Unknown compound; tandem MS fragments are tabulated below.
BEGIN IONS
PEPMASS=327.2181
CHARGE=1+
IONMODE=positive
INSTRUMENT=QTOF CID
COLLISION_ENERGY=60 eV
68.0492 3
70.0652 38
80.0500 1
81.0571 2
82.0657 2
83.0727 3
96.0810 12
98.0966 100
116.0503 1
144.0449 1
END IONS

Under [M+H]+, neutral M equals 327.2181 - 1.0073 = 326.2108 Da.
Accurate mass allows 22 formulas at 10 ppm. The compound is C19H26N4O (+0.5 ppm, 9 rings plus double bonds).
Fragments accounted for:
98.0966 C6H12N+, loss of C13H15N3O
96.0810 C6H10N+, loss of C13H17N3O
83.0727 C5H9N+, loss of C14H18N3O
70.0652 C4H8N+, loss of C15H19N3O
68.0492 C4H6N+, loss of C15H21N3O
Solution: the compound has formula C19H26N4O and SMILES Cc1cc(C#N)ccc1C(=O)N1CCN(C2CCCN(C)C2)CC1.
